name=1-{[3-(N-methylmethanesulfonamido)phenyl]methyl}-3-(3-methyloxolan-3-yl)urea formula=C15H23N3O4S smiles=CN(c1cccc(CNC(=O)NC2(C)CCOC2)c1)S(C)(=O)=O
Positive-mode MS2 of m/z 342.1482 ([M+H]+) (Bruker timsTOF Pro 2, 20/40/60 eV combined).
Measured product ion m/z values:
        Product m/z  relative abundance
            342.149               100.0
            102.092                67.4
            198.059                45.8
            120.082                29.0
             85.066                22.1
            119.074                19.8
            218.130                13.8
            162.080                13.3
            215.086                10.9
             78.047                10.4
            135.092                 9.7
            118.066                 7.4
             91.055                 6.0
            263.164                 4.4
             90.047                 4.2
            161.072                 3.3
